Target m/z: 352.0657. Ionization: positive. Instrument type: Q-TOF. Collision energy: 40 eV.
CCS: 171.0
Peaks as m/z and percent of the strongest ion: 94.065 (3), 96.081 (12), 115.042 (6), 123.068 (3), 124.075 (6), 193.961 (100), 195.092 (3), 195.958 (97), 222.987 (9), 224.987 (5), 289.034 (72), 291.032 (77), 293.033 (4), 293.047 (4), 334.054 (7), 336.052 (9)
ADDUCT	[M+H]+
FORMULA	C15H18BrN3O2
RDBE	8
GROUPS	amide; alcohol; tertiary amine; nitrile; benzene ring; piperidine; aryl bromide
SMILES	C(c1ccc(C#N)cc1Br)N1CCCC(O)(CC(N)=O)C1
NAME	2-{1-[(2-bromo-4-cyanophenyl)methyl]-3-hydroxypiperidin-3-yl}acetamide
